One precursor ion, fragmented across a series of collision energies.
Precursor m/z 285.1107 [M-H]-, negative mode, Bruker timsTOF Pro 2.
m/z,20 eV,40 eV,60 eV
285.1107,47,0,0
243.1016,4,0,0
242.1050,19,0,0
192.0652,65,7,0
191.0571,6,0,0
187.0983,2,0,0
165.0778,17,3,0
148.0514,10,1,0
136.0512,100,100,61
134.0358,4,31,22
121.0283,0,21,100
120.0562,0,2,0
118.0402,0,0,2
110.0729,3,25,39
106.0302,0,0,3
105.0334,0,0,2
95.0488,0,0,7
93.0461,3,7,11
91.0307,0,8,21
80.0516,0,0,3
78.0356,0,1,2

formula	C13H14N6O2
smiles	CCc1cc(NC(=O)Cn2nc3ccccn3c2=O)[nH]n1
